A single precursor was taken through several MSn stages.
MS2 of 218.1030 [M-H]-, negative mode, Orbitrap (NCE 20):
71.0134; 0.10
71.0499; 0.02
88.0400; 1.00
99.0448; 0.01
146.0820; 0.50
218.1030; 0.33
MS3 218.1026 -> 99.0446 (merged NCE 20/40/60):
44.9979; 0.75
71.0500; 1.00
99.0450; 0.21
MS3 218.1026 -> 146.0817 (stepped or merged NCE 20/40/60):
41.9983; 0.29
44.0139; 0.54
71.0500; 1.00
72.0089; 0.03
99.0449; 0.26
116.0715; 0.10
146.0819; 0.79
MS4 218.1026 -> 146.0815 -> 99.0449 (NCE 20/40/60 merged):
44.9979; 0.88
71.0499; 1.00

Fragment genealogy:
C9H16NO5- -(C4H9NO3)-> C5H7O2-
C9H16NO5- -(C3H4O2)-> C6H12NO3- -(CH5NO)-> C5H7O2-
FORMULA	C9H17NO5
SMILES	CC(C)(CO)C(O)C(=O)NCCC(=O)O
NAME	pantothenic acid
REPORTED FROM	Caenorhabditis elegans
